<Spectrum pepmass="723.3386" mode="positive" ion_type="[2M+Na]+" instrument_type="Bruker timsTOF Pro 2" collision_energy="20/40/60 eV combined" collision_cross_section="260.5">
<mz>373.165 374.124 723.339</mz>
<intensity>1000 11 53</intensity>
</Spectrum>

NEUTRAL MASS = 350.1743
FORMULA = C20H22N4O2
RDBE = 12
